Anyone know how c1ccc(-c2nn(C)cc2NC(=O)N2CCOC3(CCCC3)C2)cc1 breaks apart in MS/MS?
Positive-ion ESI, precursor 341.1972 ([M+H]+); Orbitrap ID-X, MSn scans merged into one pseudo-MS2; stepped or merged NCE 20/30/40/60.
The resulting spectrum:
142.1226[100]
200.0818[53]
81.0698[41]
167.0479[32]
171.0553[28]
79.0541[19]
132.0443[16]
69.0446[15]
